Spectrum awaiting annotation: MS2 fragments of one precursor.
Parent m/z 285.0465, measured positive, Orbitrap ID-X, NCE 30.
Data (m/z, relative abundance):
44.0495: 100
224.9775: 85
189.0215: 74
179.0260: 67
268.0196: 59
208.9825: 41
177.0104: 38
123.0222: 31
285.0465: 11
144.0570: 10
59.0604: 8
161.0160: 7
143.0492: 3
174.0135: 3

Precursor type [M+H]+; M(neutral) = 285.0465 - 1.0073 = 284.0392 Da.
Mass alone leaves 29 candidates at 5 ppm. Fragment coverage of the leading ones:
C7H10F2N4O4S +0.5 ppm, 87%
C5H12F4N4OS2 +1.3 ppm, 90%
C12H13ClN2O2S +2.1 ppm, 99%
C11H13N2O3PS +2.7 ppm, 99%
Candidates C12H13ClN2O2S and C11H13N2O3PS explain the spectrum equally; C12H13ClN2O2S is correct (+2.1 ppm, RDBE 7).
Major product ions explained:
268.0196 C12H11ClNO2S+, loss of ammonia (H3N)
224.9775 C10H6ClO2S+, loss of C2H8N2
208.9825 C10H6ClOS+, loss of C2H8N2O
161.0160 C10H6Cl+, loss of C2H8N2O2S
123.0222 C2H7N2O2S+, loss of C10H7Cl
59.0604 C2H7N2+, loss of C10H7ClO2S
44.0495 C2H6N+, loss of C10H8ClNO2S
Here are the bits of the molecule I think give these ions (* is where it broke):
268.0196 *CCNS(=O)(=O)c1cccc2c(Cl)cccc12
224.9775 *S(=O)(=O)c1cccc2c(Cl)cccc12
161.0160 *c1cccc2c(Cl)cccc12
123.0222 *S(=O)(=O)NCCN
Name: N-(2-Aminoethyl)-5-chloronaphthalene-1-sulfonamide; Formula: C12H13ClN2O2S; SMILES: c1ccc2c(S(=O)(=O)NCCN)cccc2c1Cl
What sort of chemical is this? Naphthalene sulfonic acids and derivatives
